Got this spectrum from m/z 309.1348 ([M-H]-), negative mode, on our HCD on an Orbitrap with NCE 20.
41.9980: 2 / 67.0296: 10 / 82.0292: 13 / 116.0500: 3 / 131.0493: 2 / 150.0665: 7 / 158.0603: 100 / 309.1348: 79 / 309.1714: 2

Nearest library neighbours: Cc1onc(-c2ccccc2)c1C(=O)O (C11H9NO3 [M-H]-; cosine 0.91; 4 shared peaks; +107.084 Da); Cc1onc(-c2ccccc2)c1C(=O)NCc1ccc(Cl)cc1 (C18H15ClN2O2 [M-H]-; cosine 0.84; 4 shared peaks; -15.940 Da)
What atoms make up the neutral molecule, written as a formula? C17H18N4O2
Interpreted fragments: 158.0603 C10H8NO-; 150.0665 C7H8N3O-; 116.0500 C8H6N-; 82.0292 C4H4NO-; 67.0296 C3H3N2-
Can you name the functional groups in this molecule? amide; benzene ring; imidazole
Output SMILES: Cc1onc(-c2ccccc2)c1C(=O)NCCCn1ccnc1
